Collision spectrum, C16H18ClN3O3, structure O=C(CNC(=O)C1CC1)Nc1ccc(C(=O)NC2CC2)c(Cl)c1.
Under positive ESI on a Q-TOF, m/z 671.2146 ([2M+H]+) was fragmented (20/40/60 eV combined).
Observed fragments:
abundant (over 30%) | 154.0062 279.0535 336.1115
less abundant (5 to 30%) | 98.0610 211.0634
CCS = 250.1
